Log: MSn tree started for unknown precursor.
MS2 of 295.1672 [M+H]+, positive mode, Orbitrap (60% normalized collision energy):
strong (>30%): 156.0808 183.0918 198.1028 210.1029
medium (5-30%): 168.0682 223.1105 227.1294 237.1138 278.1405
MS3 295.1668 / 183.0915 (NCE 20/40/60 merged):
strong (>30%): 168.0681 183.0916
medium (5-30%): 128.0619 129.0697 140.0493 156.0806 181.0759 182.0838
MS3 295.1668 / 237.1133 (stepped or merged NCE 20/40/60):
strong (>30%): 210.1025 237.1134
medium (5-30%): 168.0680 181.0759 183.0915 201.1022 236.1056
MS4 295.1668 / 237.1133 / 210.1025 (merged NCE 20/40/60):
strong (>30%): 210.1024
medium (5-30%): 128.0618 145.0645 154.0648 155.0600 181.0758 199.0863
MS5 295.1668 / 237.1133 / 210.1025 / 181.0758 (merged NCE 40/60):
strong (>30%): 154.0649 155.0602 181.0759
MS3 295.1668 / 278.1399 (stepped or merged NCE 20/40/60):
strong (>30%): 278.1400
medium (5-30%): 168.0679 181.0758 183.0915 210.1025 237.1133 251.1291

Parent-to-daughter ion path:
C16H19N6+, minus C4H8N4 gives C12H11N2+
C16H19N6+, minus C2H6N2 gives C14H13N4+, minus CHN gives C13H12N3+, minus CH3N gives C12H9N2+
C16H19N6+, minus H3N gives C16H16N5+
Q: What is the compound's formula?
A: C16H18N6
Q: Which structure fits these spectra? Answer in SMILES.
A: Cc1cc(-c2ccnc(Nc3cnn(C)c3)n2)ccc1CN
